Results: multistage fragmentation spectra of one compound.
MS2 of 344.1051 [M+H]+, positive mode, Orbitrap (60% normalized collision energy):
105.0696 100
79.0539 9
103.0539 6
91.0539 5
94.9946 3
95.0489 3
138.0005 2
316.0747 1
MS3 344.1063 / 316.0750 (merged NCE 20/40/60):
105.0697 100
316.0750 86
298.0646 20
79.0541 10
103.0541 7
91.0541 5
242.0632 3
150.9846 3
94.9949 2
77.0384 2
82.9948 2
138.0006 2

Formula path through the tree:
C17H18N3O3S+, minus C2H4 gives C15H14N3O3S+
Which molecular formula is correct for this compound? C17H17N3O3S
Annotation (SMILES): CCOC(=O)c1sc(C)c2c(=O)n(CCc3ccccc3)nnc12
